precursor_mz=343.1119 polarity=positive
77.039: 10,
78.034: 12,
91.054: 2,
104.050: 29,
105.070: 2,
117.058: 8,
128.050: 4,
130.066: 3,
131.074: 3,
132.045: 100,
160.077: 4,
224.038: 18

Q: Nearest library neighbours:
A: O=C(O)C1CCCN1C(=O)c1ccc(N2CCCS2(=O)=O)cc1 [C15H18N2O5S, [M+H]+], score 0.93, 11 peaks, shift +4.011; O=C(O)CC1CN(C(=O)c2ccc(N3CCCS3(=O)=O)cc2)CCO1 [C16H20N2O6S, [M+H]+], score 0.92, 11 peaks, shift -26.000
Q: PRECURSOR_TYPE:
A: [M+H]+
Q: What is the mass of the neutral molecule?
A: 342.1038
Q: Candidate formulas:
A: C18H18N2O3S (+2.4 ppm), C10H22N4O5S2 (+4.3 ppm), C11H23N2O6PS (+9.3 ppm); 89 CHNOPSFCl formulas within 10 ppm
Q: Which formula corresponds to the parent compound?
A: C18H18N2O3S
Q: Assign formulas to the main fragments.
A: 224.038 C10H10NO3S+, 160.077 C10H10NO+, 132.045 C8H6NO+, 128.050 C9H6N+, 117.058 C8H7N+, 104.050 C7H6N+, 77.039 C6H5+
Q: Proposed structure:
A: O=C(c1ccc(N2CCCS2(=O)=O)cc1)N1CCc2ccccc21
Q: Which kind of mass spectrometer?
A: Bruker timsTOF Pro 2
Q: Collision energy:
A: 60 eV
Q: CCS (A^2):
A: 182.8
